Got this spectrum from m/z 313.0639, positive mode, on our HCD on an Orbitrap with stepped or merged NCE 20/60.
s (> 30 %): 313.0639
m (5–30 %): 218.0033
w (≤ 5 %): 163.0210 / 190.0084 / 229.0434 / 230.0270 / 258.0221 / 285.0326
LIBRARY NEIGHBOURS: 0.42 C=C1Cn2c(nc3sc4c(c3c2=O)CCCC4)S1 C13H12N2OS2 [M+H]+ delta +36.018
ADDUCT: [M+H]+
CANDIDATE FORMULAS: C6H16ClF2N4O4P (+0.2 ppm), C16H12N2O3S (-0.8 ppm), C12H16F3O2PS (+1.8 ppm), C10H13N6O2PS (+2.5 ppm), C11H15F2O6P (-2.6 ppm); 41 CHNOPSFCl formulas within 5 ppm
FORMULA: C16H12N2O3S
NAME: [4-(7-ethoxy-2-oxo-2H-chromen-3-yl)-1,3-thiazol-2-yl]acetonitrile
SMILES: CCOc1ccc2cc(-c3csc(CC#N)n3)c(=O)oc2c1
